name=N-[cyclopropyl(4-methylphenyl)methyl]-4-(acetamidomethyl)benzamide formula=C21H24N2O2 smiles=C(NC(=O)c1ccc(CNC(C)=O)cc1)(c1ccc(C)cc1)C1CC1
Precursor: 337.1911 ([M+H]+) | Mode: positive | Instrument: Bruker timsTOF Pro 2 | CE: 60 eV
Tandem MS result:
77.039;19.2(C6H5+) 79.054;24.6(C6H7+) 89.039;24.3(C7H5+) 91.054;17.7(C7H7+) 103.055;13.1(C8H7+) 105.070;100.0(C8H9+) 106.067;42.6(C7H8N+) 115.054;28.6(C9H7+) 117.070;22.1(C9H9+) 129.070;32.7(C10H9+) 130.078;46.0(C10H10+) 145.102;14.1(C11H13+)
